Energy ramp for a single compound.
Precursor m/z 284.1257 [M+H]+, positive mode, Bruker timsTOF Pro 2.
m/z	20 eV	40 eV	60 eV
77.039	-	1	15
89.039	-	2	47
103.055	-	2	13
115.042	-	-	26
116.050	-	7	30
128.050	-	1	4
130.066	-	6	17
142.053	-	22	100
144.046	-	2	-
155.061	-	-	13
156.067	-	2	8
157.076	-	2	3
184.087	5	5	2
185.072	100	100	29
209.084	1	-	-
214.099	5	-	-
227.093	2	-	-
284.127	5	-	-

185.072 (C11H9N2O+) dominates at low energy and 142.053 (C9H6N2+) at high energy.
Give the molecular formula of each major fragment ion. 185.072 C11H9N2O+, 155.061 C10H7N2+, 142.053 C9H6N2+, 77.039 C6H5+
Formula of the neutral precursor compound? C13H13N7O
Annotated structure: Cc1cc(C(=O)NCc2nnn[nH]2)nn1-c1ccccc1
